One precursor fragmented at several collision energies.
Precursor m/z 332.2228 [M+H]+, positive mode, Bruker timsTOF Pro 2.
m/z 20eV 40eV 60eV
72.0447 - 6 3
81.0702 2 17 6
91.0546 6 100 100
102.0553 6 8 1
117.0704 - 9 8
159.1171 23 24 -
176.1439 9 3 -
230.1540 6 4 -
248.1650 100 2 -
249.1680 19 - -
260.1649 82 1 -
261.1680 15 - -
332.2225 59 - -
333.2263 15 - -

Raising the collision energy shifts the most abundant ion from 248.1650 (C15H22NO2+) to 91.0546 (C7H7+).
Fragments: 260.1649 C16H22NO2+; 248.1650 C15H22NO2+; 159.1171 C12H15+; 91.0546 C7H7+; 81.0702 C6H9+
Formula: C20H29NO3
Smiles: O=C(CCOC1CCOCC1)NC1CCCCC1c1ccccc1
Name: 3-(oxan-4-yloxy)-N-(2-phenylcyclohexyl)propanamide
